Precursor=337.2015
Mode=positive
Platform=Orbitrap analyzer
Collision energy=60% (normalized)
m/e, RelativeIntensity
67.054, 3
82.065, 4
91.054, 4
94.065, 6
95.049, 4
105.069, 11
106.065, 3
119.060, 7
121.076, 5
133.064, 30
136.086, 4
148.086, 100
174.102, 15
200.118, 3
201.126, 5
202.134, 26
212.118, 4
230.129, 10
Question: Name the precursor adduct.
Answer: [M+H]+
Question: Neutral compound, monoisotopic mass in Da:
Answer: 336.1950
Question: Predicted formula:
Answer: C20H24N4O
Question: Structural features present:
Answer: amide; benzene ring; piperidine
Question: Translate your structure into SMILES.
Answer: Cc1cccc(NC(=O)C2CCN(c3ccc(C4CC4)nn3)CC2)c1
Question: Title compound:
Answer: 1-(6-cyclopropylpyridazin-3-yl)-N-(3-methylphenyl)piperidine-4-carboxamide
